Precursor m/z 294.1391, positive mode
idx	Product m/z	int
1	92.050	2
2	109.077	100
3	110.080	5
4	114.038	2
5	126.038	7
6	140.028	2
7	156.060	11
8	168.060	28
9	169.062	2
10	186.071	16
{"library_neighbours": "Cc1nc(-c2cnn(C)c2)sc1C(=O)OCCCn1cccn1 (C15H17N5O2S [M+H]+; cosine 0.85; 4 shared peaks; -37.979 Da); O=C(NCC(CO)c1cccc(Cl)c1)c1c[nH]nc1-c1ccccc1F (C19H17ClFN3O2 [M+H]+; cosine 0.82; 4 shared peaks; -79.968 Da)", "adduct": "[M+H]+", "neutral_mass": "293.1310", "formula": "C13H19N5OS", "smiles": "Cc1nc(CNc2nc(C3CCOCC3)ns2)[nH]c1C", "name": "N-[(4,5-dimethyl-1H-imidazol-2-yl)methyl]-3-(oxan-4-yl)-1,2,4-thiadiazol-5-amine", "instrument": "Bruker timsTOF Pro 2", "collision_energy": "40 eV", "ccs": "167.8"}
